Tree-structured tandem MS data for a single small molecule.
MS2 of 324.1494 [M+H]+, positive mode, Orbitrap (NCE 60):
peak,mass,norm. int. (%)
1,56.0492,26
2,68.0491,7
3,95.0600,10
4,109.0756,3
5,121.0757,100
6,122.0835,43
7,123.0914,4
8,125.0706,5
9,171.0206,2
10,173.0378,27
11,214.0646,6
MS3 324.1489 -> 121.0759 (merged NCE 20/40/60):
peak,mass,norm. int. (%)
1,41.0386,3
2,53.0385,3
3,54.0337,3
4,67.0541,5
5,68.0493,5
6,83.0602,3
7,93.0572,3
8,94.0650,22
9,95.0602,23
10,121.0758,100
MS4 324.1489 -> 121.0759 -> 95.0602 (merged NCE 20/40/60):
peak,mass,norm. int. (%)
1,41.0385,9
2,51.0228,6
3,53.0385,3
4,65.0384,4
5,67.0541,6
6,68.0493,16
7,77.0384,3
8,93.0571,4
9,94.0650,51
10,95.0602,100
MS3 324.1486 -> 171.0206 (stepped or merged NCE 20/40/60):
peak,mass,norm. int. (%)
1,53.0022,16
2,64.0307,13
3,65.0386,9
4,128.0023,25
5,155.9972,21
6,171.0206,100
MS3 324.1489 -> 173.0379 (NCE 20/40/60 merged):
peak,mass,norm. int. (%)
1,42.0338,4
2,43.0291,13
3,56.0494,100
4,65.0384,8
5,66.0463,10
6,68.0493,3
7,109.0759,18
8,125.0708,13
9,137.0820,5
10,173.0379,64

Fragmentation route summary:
C14H22N5O2S+ -(C7H13N3O2S)-> C7H9N2+ -(C2H2)-> C5H7N2+
C14H22N5O2S+ -(C8H13N3)-> C6H9N2O2S+
1. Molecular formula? C14H21N5O2S
2. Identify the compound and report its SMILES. Cc1cnn(CC2CN(S(=O)(=O)c3c(C)nn(C)c3C)C2)c1
3. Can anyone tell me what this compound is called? 1,3,5-trimethyl-4-({3-[(4-methyl-1H-pyrazol-1-yl)methyl]azetidin-1-yl}sulfonyl)-1H-pyrazole
